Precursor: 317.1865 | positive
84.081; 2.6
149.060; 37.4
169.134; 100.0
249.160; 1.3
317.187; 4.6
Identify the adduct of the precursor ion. [M+H]+. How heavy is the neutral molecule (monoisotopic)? 316.1787. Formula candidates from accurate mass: C18H24N2O3 (+1.7 ppm), C16H29O4P (-3.6 ppm), C15H28ClF3O (+3.6 ppm); 15 CHNOPSFCl formulas within 5 ppm. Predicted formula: C18H24N2O3. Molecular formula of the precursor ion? C18H25N2O3+. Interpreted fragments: 169.134 C9H17N2O+; 149.060 C9H9O2+. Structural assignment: c1(C(=O)N2CCC(NC(=O)C3CC3)CC2)cc(CC)ccc1O. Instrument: Orbitrap ID-X. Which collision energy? NCE 20%.
